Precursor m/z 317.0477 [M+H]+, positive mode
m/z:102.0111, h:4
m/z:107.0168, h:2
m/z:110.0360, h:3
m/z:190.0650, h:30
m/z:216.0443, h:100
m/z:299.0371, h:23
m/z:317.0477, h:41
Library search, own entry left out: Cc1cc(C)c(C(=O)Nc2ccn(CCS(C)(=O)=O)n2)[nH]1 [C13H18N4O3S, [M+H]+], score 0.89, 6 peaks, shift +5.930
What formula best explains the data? C11H13ClN4O3S
Write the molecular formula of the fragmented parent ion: C11H14ClN4O3S+
What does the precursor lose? H2O (water) to 299.0371
Structure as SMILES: CS(=O)(=O)CCn1ccc(NC(=O)c2cc(Cl)c[nH]2)n1
MS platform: Bruker timsTOF Pro 2
Collision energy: 20 eV
CCS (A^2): 172.1
